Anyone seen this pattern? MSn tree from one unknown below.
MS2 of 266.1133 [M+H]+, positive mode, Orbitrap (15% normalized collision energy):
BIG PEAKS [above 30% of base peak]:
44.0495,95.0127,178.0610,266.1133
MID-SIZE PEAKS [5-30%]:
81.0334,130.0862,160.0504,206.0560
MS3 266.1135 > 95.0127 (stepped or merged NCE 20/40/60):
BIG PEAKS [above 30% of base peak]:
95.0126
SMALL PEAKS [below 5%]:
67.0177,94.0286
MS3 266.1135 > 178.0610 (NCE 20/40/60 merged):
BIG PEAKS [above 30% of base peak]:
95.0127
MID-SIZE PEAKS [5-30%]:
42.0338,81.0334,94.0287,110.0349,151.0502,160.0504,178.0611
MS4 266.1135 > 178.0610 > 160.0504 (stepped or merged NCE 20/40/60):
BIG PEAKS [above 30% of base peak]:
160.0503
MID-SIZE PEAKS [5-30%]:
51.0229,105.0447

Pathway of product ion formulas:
C12H16N3O4+ -(C7H13N3O2)-> C5H3O2+
C12H16N3O4+ -(C4H8O2)-> C8H8N3O2+ -(H2O)-> C8H6N3O+
1. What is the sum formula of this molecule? C12H15N3O4
2. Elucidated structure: CCCOCC(=O)NCc1noc(-c2ccco2)n1
